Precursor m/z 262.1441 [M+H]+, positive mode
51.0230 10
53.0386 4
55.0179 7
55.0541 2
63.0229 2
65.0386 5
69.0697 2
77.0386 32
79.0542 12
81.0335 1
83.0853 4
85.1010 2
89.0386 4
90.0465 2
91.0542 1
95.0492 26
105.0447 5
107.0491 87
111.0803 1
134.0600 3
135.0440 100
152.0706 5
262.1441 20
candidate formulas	C15H19NO3 (+1.3 ppm), C13H21F2NS (+2.1 ppm), C12H20FNO4 (-3.1 ppm), C10H20ClN5O (+4.5 ppm); 5 CHNOPSFCl formulas within 5 ppm
formula	C15H19NO3
fragments	152.0706 C8H10NO2+, 135.0440 C8H7O2+, 107.0491 C7H7O+, 95.0492 C6H7O+, 79.0542 C6H7+, 77.0386 C6H5+, 55.0179 C3H3O+, 51.0230 C4H3+
groups	carboxylic acid; amide; benzene ring
smiles	O=C(CCC1CCC1)NCc1ccc(C(=O)O)cc1
instrument	Orbitrap ID-X, MSn scans merged into one pseudo-MS2
collision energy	stepped or merged NCE 20/30/40/60
